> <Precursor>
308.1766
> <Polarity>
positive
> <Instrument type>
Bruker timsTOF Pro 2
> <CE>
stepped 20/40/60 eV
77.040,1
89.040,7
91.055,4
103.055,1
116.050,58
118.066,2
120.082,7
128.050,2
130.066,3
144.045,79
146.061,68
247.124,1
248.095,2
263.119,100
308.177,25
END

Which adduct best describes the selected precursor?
[M+H]+
Which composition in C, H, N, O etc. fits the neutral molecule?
C19H21N3O
Structure, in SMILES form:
Cc1ccc(NC(=O)c2ccc3[nH]ccc3c2)c(CN(C)C)c1
